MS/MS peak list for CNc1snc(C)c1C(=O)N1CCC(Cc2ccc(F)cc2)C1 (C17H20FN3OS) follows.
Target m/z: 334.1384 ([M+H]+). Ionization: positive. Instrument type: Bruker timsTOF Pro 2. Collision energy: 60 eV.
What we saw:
155.0277[100] <C6H7N2OS+>
114.0013[76]
109.0453[74] <C7H6F+>
86.0066[49]
74.0065[37]
82.0294[36] <C4H4NO+>
128.0167[35] <C5H6NOS+>
84.9749[24]
CCS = 176.0
